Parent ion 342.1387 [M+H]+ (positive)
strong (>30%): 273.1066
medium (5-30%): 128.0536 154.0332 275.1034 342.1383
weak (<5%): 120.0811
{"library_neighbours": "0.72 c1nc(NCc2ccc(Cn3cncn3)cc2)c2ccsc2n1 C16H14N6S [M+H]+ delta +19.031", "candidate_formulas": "C11H18F3N5O4 (+1.0 ppm), C17H19N5OS (+1.1 ppm), C15H24N3O2PS (-3.7 ppm), C15H29Cl2NOS (-9.6 ppm); 54 CHNOPSFCl formulas within 10 ppm", "formula": "C17H19N5OS", "name": "2-ethyl-4-methyl-N-({4-[(1H-1,2,4-triazol-1-yl)methyl]phenyl}methyl)-1,3-thiazole-5-carboxamide", "smiles": "CCc1nc(C)c(C(=O)NCc2ccc(Cn3cncn3)cc2)s1", "instrument": "Bruker timsTOF Pro 2", "collision_energy": "20 eV", "ccs": "174.6"}
